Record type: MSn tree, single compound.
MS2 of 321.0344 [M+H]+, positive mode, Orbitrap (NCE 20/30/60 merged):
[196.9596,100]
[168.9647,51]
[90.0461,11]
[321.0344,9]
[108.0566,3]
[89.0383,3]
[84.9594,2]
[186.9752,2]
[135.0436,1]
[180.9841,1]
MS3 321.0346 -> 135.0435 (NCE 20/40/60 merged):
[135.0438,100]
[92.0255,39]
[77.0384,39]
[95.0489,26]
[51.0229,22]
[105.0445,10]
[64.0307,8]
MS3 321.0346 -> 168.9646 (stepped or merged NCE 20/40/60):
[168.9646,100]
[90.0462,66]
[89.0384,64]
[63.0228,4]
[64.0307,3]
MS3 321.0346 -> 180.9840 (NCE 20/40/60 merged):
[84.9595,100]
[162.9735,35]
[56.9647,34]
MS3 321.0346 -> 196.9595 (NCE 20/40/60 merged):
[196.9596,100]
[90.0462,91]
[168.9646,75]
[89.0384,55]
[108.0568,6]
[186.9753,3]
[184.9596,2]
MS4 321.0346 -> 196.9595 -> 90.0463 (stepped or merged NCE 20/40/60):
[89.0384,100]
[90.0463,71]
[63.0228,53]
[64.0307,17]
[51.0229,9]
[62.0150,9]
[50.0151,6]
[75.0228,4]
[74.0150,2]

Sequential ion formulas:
C13H14BrN4O+ -(C7H9BrN)-> C6H5N3O+
C13H14BrN4O+ -(C6H8N4O)-> C7H6Br+
C13H14BrN4O+ -(C5H8N4)-> C8H6BrO+ -(CBrO)-> C7H6+
Empirical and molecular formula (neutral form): C13H13BrN4O. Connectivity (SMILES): Cc1c(Br)cccc1C(=O)N1CC(n2nccn2)C1.
